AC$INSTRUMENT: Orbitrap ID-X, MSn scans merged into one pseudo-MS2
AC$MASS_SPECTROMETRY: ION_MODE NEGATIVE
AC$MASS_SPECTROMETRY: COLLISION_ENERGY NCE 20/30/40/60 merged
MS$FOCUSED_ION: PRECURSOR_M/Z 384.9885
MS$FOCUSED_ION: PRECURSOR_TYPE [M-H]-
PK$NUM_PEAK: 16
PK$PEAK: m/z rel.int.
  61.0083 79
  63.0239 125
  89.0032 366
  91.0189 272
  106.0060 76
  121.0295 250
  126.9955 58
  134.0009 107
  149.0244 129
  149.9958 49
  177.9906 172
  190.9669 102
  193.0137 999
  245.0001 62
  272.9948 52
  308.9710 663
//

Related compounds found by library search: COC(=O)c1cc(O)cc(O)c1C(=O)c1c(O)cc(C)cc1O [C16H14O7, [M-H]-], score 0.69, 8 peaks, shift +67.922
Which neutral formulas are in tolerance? C16H12Cl2O7 (-0.6 ppm), C13H8FN2O9P (+1.6 ppm), C11H10F3N2O6PS (+2.2 ppm), C14H11ClN2O7S (-4.6 ppm), C11H5F2N6O6P (-4.8 ppm); 109 CHNOPSFCl formulas within 5 ppm
What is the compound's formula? C16H12Cl2O7
What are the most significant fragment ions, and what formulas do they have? 308.9710 C14H7Cl2O4-, 91.0189 C6H3O-, 89.0032 C6HO-
Class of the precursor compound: Benzene and substituted derivatives / Benzophenones
Annotated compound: 2-(3,5-dichloro-2-hydroxy-6-methoxy-4-methylbenzoyl)-3,5-dihydroxybenzoic acid
Structure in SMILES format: COc1c(Cl)c(C)c(Cl)c(O)c1C(=O)c1c(O)cc(O)cc1C(=O)O
